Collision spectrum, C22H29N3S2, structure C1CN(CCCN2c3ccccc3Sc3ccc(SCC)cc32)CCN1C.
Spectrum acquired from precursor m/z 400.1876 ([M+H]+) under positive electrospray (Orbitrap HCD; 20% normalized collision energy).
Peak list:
<5%: m/z 239.0757 [C15H13NS+]
5-30%: m/z 113.1068 [C6H13N2+]
>30%: m/z 141.1380 [C8H17N2+] 400.1874 [C22H30N3S2+]
